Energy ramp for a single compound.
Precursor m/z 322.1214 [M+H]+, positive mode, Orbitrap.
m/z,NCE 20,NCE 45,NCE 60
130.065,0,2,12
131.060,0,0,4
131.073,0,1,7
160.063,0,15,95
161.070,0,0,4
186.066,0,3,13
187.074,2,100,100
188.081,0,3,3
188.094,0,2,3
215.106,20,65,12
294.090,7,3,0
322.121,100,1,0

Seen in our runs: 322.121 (C15H20N3O3S+) tops the low-energy scan, 187.074 (C10H9N3O+) tops the high-energy scan.
Fragments: 187.074 C10H9N3O+; 186.066 C10H8N3O+
Formula: C15H19N3O3S
Smiles: CCCS(=O)(=O)Nc1cccc(-c2ccc(OCC)nn2)c1
